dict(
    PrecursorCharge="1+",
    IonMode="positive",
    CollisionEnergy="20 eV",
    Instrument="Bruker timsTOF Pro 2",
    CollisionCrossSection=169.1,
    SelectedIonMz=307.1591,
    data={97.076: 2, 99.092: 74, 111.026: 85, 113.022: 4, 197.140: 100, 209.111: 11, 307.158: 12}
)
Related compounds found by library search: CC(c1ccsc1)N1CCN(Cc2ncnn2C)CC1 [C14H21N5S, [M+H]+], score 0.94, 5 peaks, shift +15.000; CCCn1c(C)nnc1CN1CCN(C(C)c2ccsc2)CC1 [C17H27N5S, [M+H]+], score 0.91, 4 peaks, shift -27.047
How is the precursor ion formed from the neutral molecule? [M+H]+
Formula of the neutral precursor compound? C15H22N4OS
MS2 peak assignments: 209.111 C11H17N2S+, 197.140 C9H17N4O+, 111.026 C6H7S+, 99.092 C5H11N2+
In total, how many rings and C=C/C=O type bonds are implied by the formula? 7
2D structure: CCc1nnc(CN2CCN(C(C)c3ccsc3)CC2)o1
